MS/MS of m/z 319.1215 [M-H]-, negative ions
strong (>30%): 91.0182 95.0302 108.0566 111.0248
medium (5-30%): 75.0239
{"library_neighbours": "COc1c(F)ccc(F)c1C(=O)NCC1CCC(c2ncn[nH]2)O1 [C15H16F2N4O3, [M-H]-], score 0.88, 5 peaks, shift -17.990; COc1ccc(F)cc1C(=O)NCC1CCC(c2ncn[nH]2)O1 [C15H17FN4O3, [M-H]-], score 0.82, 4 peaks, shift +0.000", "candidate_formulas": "C15H17FN4O3 (+1.0 ppm), C14H24O6S (-1.8 ppm), C10H20F4N4OS (-1.9 ppm); 50 CHNOPSFCl formulas within 10 ppm", "formula": "C15H17FN4O3", "smiles": "n1cn[nH]c1C1CCC(CNC(=O)c2c(F)cccc2OC)O1", "instrument": "Bruker timsTOF Pro 2", "collision_energy": "60 eV", "ccs": "177.8"}
